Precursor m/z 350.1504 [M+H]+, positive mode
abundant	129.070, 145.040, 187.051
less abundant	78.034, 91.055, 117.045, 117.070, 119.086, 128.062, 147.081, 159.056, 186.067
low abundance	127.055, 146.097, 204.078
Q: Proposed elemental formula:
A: C20H19N3O3
Q: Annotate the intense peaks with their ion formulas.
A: 187.051 C10H7N2O2+; 145.040 C8H5N2O+; 129.070 C10H9+; 119.086 C9H11+; 117.070 C9H9+
Q: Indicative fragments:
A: 91.055 = benzyl/tropylium
Q: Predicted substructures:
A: amide; alcohol; benzene ring; pyridine
Q: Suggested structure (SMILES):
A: c12ccccc1CCC(O)C2NC(=O)c1c(-c2ccccn2)noc1C
Q: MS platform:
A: Bruker timsTOF Pro 2
Q: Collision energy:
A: 40 eV
Q: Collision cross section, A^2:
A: 183.0
